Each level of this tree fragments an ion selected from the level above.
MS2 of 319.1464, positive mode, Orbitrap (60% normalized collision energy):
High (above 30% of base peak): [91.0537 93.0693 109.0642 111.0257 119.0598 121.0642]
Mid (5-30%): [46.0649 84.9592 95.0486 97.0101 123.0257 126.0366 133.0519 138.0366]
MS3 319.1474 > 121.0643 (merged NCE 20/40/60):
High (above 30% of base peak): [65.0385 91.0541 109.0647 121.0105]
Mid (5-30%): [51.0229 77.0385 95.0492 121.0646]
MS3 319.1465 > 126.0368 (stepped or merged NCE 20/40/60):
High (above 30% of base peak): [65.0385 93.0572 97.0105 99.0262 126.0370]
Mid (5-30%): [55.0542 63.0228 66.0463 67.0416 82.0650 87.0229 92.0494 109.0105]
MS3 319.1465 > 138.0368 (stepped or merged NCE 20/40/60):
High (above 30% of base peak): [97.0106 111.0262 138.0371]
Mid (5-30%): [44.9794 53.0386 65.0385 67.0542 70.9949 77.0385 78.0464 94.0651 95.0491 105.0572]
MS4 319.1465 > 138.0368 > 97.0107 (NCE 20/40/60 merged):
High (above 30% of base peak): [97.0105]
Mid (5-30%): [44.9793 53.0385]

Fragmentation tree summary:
C17H23N2O2S+ -(C9H14N2OS)-> C8H9O+
C17H23N2O2S+ -(C11H15NO2)-> C6H8NS+
C17H23N2O2S+ -(C10H15NO2)-> C7H8NS+ -(C2H3N)-> C5H5S+
Adduct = [M+H]+
Formula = C17H22N2O2S
Smiles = Cc1ccccc1OCC(=O)NCC(c1cccs1)N(C)C
